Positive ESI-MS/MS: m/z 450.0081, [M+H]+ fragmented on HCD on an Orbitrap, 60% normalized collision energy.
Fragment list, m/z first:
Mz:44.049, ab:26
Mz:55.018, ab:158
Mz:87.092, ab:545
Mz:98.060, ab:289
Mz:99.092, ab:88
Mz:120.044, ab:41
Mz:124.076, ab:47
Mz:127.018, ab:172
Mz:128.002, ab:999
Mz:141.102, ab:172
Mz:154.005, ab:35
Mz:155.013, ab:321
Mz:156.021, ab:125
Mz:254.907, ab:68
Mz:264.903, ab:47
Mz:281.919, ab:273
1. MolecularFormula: C15H17ClIN3O3
2. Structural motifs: amide, phenol, aniline nitrogen, benzene ring, piperazine, aryl chloride
3. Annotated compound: K-Ras(G12C) inhibitor 12
4. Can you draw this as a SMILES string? C=CC(=O)N1CCN(C(=O)CNc2cc(I)c(Cl)cc2O)CC1
